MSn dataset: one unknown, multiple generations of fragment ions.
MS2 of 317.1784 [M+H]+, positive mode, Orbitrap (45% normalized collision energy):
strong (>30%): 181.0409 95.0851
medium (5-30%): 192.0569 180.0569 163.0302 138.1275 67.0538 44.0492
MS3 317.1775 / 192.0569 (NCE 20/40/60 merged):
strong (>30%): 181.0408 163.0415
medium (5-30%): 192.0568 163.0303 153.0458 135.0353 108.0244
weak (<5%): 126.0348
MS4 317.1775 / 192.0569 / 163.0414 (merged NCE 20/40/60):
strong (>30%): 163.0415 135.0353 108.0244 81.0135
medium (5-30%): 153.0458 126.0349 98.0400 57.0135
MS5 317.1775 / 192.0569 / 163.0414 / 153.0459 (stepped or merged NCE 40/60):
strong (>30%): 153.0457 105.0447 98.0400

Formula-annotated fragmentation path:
C17H22FN4O+, minus C8H15N gives C9H7FN3O+
formula: C17H21FN4O
smiles: C1CCN(C(=O)c2cc(F)cc3[nH]cnc23)C12CCN(C)CC2
